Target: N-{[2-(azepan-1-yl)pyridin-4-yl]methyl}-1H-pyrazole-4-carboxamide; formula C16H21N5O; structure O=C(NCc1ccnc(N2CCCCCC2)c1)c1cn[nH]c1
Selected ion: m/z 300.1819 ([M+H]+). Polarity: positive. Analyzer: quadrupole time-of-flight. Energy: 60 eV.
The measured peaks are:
strong (>30%): 107.0615 [C6H7N2+] 95.0252 [C4H3N2O+]
medium (5-30%): 136.0876 [C7H10N3+] 132.0690 [C8H8N2+] 119.0613 [C7H7N2+] 108.0694 [C6H8N2+] 95.0619 80.0505 [C5H6N+]
CCS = 176.2
